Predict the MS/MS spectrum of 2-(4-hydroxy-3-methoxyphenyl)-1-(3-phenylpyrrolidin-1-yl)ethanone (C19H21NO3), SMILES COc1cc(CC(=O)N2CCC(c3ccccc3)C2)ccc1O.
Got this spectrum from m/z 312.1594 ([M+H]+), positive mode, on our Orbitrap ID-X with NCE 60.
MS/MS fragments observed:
148.1117, 10; 137.0594, 100; 131.0852, 26; 129.0695, 3; 122.0359, 8; 91.0539, 12
